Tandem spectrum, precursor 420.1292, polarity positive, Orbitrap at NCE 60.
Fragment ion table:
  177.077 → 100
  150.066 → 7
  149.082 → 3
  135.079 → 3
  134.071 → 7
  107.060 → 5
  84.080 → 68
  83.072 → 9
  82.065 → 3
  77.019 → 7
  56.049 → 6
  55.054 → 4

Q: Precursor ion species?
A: [M+H]+
Q: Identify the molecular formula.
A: C16H20F3N5O3S
Q: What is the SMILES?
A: Cn1cc(-c2cnc(OC3CCN(S(=O)(=O)CCC(F)(F)F)CC3)nc2)cn1
